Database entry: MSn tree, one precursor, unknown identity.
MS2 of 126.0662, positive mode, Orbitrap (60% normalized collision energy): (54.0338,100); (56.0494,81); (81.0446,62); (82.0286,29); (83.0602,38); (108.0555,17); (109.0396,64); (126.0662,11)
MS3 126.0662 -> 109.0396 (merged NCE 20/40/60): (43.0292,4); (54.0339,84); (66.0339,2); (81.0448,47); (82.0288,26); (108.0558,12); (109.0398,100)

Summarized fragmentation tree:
C5H8N3O+ -(H3N)-> C5H5N2O+
1. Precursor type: [M+H]+
2. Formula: C5H7N3O
3. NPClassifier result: Alkaloids; Pseudoalkaloids; pteridine alkaloids
4. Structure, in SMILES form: Cc1cnc(=O)[nH]c1N
5. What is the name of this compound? 5-Methylcytosine
